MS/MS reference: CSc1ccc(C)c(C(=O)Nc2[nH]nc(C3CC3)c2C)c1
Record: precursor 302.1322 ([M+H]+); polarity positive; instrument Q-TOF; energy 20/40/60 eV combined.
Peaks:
91.0553 6
97.0115 3
103.0550 3
104.0630 4
121.0114 6
122.0192 12
137.0429 42
165.0384 100
